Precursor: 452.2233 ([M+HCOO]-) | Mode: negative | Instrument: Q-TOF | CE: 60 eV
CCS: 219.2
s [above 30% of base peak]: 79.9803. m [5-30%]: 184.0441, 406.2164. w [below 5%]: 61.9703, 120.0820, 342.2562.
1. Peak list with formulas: 406.2164 C21H32N3O3S-, 184.0441 C8H10NO2S-, 79.9803 H2NO2S-
2. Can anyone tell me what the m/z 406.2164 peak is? C21H32N3O3S-
3. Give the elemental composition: C21H33N3O3S
4. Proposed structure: Cc1cc(S(N)(=O)=O)cc(C(=O)NC2CCN(CC3CCCCC3)CC2)c1C
5. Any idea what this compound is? N-[1-(cyclohexylmethyl)piperidin-4-yl]-2,3-dimethyl-5-sulfamoylbenzamide
